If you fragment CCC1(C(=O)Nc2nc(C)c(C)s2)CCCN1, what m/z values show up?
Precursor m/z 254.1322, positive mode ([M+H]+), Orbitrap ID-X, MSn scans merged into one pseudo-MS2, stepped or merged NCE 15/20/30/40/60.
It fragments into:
44.979 3
53.039 3 C4H5+
56.049 11 C3H6N+
68.049 2 C4H6N+
70.065 5 C4H8N+
82.065 18 C5H8N+
83.073 9 C5H9N+
87.026 5
98.096 100 C6H12N+
129.048 23 C5H9N2S+
254.132 51 C12H20N3OS+
